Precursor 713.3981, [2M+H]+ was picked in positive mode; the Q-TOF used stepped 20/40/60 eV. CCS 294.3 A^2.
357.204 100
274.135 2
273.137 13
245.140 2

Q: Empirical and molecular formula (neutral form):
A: C18H24N6O2
Q: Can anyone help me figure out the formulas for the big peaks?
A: 357.204 C18H25N6O2+
Q: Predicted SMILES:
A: CCCc1noc(CCCC(=O)Nc2ccc3nnc(C(C)C)n3c2)n1
Q: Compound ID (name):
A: N-[3-(propan-2-yl)-[1,2,4]triazolo[4,3-a]pyridin-6-yl]-4-(3-propyl-1,2,4-oxadiazol-5-yl)butanamide
